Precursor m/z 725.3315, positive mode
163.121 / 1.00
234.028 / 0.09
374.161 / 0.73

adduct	[2M+Na]+
neutral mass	351.1714
formula	C18H26ClN3O2
precursor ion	C36H52Cl2N6NaO4+
fragments	163.121 C8H16N2Na+
smiles	COC(CNC(=O)N1CCC2CCC(C1)N2C)c1ccc(Cl)cc1
instrument	Bruker timsTOF Pro 2
collision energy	60 eV
ccs	269.5
